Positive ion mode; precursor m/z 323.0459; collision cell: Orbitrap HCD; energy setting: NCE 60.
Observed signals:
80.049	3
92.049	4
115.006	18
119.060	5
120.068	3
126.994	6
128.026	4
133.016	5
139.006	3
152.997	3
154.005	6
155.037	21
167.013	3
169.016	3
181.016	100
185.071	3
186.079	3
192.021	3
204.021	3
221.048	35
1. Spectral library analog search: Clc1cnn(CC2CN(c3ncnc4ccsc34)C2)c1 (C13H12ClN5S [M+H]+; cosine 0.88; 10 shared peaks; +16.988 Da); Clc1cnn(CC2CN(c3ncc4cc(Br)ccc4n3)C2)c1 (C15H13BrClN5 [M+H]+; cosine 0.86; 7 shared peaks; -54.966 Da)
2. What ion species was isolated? [M+H]+
3. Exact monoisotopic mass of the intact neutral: 322.0388
4. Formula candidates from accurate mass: C9H17ClF2N2O2S2 (-0.6 ppm), C14H12Cl2N4O (-0.6 ppm), C9H11FN4O6S (+0.9 ppm), C11H8FN6O3P (+2.1 ppm), C12H7F5N2O3 (+2.9 ppm); 55 CHNOPSFCl formulas within 5 ppm
5. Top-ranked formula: C14H12Cl2N4O
6. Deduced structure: Clc1ccc2oc(N3CC(Cn4cc(Cl)cn4)C3)nc2c1
7. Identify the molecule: 5-chloro-2-{3-[(4-chloro-1H-pyrazol-1-yl)methyl]azetidin-1-yl}-1,3-benzoxazole
